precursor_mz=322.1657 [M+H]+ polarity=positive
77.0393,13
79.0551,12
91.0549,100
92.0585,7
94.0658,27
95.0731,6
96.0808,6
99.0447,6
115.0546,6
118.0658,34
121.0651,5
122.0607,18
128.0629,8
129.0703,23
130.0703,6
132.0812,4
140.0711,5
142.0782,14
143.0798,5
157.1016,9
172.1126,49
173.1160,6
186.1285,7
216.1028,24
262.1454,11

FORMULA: C17H23NO5
FRAGMENTS: 172.1126 C12H14N+, 118.0658 C8H8N+, 91.0549 C7H7+
DIAGNOSTIC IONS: 91.0549 = benzyl/tropylium; 77.0393 = phenyl
SMILES: COCC1(C(=O)O)CCN(C(=O)C(OC)c2ccccc2)CC1
INSTRUMENT: Bruker timsTOF Pro 2
COLLISION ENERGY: 60 eV
CCS: 170.3
